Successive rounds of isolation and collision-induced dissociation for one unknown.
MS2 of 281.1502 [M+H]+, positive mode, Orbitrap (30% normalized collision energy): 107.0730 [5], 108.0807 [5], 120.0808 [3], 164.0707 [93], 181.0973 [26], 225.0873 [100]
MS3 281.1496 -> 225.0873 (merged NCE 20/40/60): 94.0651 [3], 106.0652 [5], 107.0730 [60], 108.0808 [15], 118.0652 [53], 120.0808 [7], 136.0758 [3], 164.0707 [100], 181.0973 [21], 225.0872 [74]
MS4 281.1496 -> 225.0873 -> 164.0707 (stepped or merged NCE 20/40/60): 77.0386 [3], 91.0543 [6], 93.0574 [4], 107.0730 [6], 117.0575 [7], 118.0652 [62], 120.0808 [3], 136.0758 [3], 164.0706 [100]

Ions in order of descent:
C14H21N2O4+ -(C4H8)-> C10H13N2O4+ -(CH3NO2)-> C9H10NO2+
1. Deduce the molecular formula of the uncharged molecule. C14H20N2O4
2. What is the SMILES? Cc1cc(CC(NC(=O)OC(C)(C)C)C(=O)O)ccn1
